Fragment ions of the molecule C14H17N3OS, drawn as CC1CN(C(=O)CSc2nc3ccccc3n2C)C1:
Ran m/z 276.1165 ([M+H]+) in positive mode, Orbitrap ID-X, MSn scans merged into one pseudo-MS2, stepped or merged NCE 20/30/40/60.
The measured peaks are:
[84.081,46] "C5H10N+"; [92.049,28] "C6H6N+"; [119.060,115] "C7H7N2+"; [131.060,37] "C8H7N2+"; [132.068,113] "C8H8N2+"; [133.076,102] "C8H9N2+"; [144.068,39]; [145.076,86]; [163.033,141] "C8H7N2S+"; [177.048,280] "C9H9N2S+"; [205.043,1000] "C10H9N2OS+"; [276.117,38] "C14H18N3OS+"
